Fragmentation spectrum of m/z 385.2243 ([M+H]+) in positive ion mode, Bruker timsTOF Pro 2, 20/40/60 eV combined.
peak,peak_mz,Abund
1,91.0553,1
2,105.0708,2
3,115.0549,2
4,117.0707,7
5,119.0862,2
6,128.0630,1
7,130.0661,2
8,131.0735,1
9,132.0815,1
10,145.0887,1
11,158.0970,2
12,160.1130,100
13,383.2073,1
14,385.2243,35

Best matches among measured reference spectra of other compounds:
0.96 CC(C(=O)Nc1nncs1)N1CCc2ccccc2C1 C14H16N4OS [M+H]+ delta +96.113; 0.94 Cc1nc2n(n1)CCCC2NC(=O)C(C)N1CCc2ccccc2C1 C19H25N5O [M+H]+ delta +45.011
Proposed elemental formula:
C21H28N4O3
Any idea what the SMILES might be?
CC(C(=O)N1CCC(C2(C)NC(=O)NC2=O)CC1)N1CCc2ccccc2C1
